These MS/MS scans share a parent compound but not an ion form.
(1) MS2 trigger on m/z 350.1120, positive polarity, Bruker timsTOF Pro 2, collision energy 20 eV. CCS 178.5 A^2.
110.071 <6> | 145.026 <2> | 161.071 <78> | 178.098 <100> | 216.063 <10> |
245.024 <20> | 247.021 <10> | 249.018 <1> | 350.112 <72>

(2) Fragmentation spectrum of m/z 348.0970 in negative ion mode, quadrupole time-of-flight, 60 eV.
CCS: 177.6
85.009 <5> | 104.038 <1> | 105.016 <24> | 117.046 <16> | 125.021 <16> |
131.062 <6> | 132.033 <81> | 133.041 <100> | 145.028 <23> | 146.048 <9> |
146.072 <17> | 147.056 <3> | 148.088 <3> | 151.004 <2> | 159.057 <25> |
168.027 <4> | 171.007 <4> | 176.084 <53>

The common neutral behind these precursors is 349.1047 from 350.1120 as [M+H]+, 349.1043 from 348.0970 as [M-H]-.
{"formula": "C17H14F3N3O2", "fragments": "from the [M-H]- precursor, 159.057 C9H7N2O-; 146.072 C8H8N3-; 145.028 C7H4F3-; 133.041 C7H5N2O-; 132.033 C7H4N2O-", "smiles": "O=C(Cc1cc(F)c(F)cc1F)NCCn1c(=O)[nH]c2ccccc21"}
